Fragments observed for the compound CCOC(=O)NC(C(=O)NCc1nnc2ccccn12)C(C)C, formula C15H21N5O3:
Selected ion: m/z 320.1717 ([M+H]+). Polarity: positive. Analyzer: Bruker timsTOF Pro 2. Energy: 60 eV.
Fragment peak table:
| m/z | rel. int. |
|---|---|
| 70.065 | 2 |
| 72.081 | 8 |
| 77.039 | 8 |
| 78.034 | 67 |
| 93.046 | 20 |
| 98.061 | 8 |
| 104.050 | 2 |
| 116.071 | 2 |
| 120.057 | 98 |
| 132.056 | 100 |
| 149.082 | 3 |
| 175.062 | 2 |
